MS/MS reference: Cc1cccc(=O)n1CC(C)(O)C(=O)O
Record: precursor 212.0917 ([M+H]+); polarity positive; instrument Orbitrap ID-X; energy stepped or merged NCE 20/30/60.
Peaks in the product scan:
{"data": [[166.086,1000,"C9H12NO2+"],[110.060,571,"C6H8NO+"],[212.091,259,"C10H14NO4+"],[194.081,51,"C10H12NO3+"],[94.065,40,"C6H8N+"],[123.068,34,"C7H9NO+"],[57.033,33,"C3H5O+"],[92.049,29,"C6H6N+"],[65.038,27],[43.018,27,"C2H3O+"],[176.071,25,"C10H10NO2+"],[95.073,22,"C6H9N+"]]}
